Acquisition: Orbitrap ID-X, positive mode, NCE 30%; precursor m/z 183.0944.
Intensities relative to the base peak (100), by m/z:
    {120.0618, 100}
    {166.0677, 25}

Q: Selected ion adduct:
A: [M+H]+
Q: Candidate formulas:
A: C8H16ClFO (-1.4 ppm), C6H12F2N2O2 (+2.4 ppm), C9H14N2S (-3.5 ppm), C11H15Cl (+4.9 ppm); 5 CHNOPSFCl formulas within 5 ppm
Q: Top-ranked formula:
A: C6H12F2N2O2
Q: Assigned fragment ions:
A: 166.0677 C6H10F2NO2+; 120.0618 C5H8F2N+
Q: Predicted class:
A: Carboxylic acids and derivatives / Amino acids, peptides, and analogues
Q: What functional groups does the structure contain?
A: carboxylic acid; primary amine
Q: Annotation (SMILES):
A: NCCCC(N)(C(=O)O)C(F)F
Q: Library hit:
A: Eflornithine
